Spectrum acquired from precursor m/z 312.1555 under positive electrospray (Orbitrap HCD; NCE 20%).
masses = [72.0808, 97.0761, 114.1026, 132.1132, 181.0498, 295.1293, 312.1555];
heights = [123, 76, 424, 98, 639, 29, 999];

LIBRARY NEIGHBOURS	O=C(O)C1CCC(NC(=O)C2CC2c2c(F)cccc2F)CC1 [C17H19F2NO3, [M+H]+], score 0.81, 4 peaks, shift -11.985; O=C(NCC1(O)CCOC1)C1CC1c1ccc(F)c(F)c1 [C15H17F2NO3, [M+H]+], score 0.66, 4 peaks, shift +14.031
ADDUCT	[M+H]+
FORMULA	C14H21N3O5
CLASS	Benzenoids > Benzene and substituted derivatives > Benzoic acids and derivatives
NP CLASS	Shikimates and Phenylpropanoids > Phenolic acids (C6-C1)
GROUPS	ester; phenol; methoxy; guanidine; benzene ring
SMILES	COc1cc(C(=O)OCCCCN=C(N)N)cc(OC)c1O
NAME	Leonurine
MAIN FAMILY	Lamiaceae
